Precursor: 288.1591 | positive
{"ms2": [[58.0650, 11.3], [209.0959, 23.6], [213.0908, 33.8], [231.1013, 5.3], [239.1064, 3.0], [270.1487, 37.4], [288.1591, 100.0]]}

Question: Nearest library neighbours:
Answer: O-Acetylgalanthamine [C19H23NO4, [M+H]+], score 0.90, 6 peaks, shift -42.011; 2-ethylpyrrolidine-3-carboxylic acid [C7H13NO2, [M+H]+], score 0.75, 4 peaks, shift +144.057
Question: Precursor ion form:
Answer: [M+H]+
Question: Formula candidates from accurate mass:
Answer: C17H21NO3 (-1.1 ppm), C11H22N5O2P (+2.5 ppm), C12H21F4NO2 (+3.4 ppm), C10H21N7OS (-3.5 ppm), C12H24F3NOS (-4.3 ppm); 11 CHNOPSFCl formulas within 5 ppm
Question: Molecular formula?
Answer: C17H21NO3
Question: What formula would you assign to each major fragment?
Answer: 270.1487 C17H20NO2+; 213.0908 C14H13O2+; 209.0959 C15H13O+
Question: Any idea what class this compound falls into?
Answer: Alkaloids and derivatives > Amaryllidaceae alkaloids > Galanthamine-type amaryllidaceae alkaloids
Question: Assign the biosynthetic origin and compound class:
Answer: Alkaloids; Tyrosine alkaloids
Question: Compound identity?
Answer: Epigalantamine
Question: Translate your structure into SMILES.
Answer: COc1ccc2c3c1OC1CC(O)C=CC31CCN(C)C2
Question: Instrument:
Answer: Orbitrap ID-X
Question: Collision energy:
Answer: NCE 20%
